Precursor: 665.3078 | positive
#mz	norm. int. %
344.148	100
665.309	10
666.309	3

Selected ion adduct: [2M+Na]+. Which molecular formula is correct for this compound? C18H19N5O. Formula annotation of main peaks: 344.148 C18H19N5NaO+. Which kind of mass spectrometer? Bruker timsTOF Pro 2. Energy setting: 20 eV. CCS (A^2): 283.5.
